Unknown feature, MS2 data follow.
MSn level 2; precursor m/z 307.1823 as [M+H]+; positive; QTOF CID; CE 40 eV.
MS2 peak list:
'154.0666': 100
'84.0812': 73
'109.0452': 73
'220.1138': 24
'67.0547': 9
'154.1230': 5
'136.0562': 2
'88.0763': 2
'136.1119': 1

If [M+H]+ is correct, the neutral compound is 307.1823 - 1.0073 = 306.1750 Da.
Taking C17H23FN2O2 from the 17 candidates at 10 ppm (+2.2 ppm error, RDBE 7).
My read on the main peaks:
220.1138 C13H15FNO+, loss of C4H9NO
154.1230 C9H16NO+, loss of C8H8FNO
154.0666 C8H9FNO+, loss of C9H15NO
109.0452 C7H6F+, loss of C10H18N2O2; fluorobenzyl
84.0812 C5H10N+, loss of C12H14FNO2
67.0547 C5H7+, loss of C12H17FN2O2
Identity: 2-(4-fluorophenyl)-N-[(1R,2S)-2-(3-hydroxypyrrolidin-1-yl)cyclopentyl]acetamide, C17H23FN2O2, structure O=C(Cc1ccc(F)cc1)NC1CCCC1N1CCC(O)C1.
Isomers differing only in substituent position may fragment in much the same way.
